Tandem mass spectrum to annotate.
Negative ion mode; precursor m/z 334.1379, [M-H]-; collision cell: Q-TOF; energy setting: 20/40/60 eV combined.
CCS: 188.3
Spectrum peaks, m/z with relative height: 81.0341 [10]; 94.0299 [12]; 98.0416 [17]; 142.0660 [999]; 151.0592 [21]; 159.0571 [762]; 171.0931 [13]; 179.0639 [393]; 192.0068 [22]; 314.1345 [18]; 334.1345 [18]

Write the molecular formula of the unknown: C17H19F2N3O2. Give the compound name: 4,4-difluoro-2-(hydroxymethyl)-N-[2-(quinolin-2-yl)ethyl]pyrrolidine-1-carboxamide. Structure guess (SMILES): O=C(NCCc1ccc2ccccc2n1)N1CC(F)(F)CC1CO.
